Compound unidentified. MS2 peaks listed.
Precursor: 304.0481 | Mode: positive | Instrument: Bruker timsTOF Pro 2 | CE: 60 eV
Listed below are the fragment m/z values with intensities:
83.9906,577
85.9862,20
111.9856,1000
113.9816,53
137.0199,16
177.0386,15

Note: [M+H]+ assumed; M = 304.0481 - 1.0073 = 303.0408 Da.
Only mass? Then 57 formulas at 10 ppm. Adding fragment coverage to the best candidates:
C10H8F3N5OS +2.2 ppm, 100%
C9H7F2N5O5 -2.3 ppm, 100%
C10H11F2N5S2 -5.2 ppm, 100%
Peak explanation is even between C10H8F3N5OS and C9H7F2N5O5. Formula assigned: C10H8F3N5OS (+2.2 ppm, RDBE 8).
Main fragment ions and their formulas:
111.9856 C4H2NOS+, loss of C6H7F3N4
83.9906 C3H2NS+, loss of C7H7F3N4O
Matched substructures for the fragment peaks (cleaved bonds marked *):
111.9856 *C(=O)c1cscn1
83.9906 *c1cscn1
Final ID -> O=C(c1cscn1)N1CCn2c(nnc2C(F)(F)F)C1 | C10H8F3N5OS
